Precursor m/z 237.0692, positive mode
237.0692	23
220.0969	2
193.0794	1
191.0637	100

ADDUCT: [M+H]+
FORMULA: C11H12N2O2S
FRAGMENTS: 191.0637 C10H11N2S+
SMILES: C(C(=O)O)c1csc(-n2c(C)ccc2C)n1
INSTRUMENT: Orbitrap ID-X
COLLISION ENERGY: NCE 20%
